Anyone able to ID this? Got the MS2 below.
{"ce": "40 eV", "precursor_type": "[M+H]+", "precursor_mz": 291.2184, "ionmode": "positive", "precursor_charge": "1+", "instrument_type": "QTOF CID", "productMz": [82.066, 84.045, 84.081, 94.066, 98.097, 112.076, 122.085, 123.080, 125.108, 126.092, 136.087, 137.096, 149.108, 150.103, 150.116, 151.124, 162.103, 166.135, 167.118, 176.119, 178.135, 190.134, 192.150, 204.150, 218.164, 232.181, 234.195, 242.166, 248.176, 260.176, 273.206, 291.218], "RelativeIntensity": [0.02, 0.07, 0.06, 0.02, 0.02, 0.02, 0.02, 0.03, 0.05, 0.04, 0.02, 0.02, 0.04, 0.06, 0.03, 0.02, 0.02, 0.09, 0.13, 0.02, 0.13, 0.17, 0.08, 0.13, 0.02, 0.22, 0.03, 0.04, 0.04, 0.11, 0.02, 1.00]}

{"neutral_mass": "290.2107", "fragments": "232.181 C14H22N3+; 190.134 C11H16N3+; 178.135 C10H16N3+", "formula": "C16H26N4O", "groups": "amide; aniline nitrogen; piperidine; pyrimidine", "name": "1-(2-butyl-6-methylpyrimidin-4-yl)-N-methylpiperidine-3-carboxamide", "smiles": "CCCCc1nc(C)cc(N2CCCC(C(=O)NC)C2)n1"}
